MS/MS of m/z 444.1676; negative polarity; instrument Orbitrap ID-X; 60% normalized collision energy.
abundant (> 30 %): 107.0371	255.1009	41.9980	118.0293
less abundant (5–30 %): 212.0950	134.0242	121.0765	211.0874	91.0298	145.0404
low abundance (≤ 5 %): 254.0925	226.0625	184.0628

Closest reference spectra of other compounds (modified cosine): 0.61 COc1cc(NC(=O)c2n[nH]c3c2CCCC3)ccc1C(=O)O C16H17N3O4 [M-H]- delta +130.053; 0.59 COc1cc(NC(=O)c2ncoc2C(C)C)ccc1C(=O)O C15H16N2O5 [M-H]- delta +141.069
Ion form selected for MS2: [M-H]-
Anyone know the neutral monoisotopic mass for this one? 445.1750
Formula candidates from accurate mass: C24H23N5O4 (-0.3 ppm), C12H29ClF4N7O2P (+0.8 ppm), C13H25F6N5O5 (-2.5 ppm); 88 CHNOPSFCl formulas within 5 ppm
Best-fit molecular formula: C24H23N5O4
Assigned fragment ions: 211.0874 C13H11N2O-; 134.0242 C7H4NO2-; 121.0765 C7H9N2-; 118.0293 C7H4NO-; 41.9980 CNO-
Which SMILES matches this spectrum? COc1ccc(-c2nnc(COc3ccc(NC(=O)c4n[nH]c5c4CCCC5)cc3)o2)cc1
Known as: N-(4-{[5-(4-methoxyphenyl)-1,3,4-oxadiazol-2-yl]methoxy}phenyl)-4,5,6,7-tetrahydro-1H-indazole-3-carboxamide
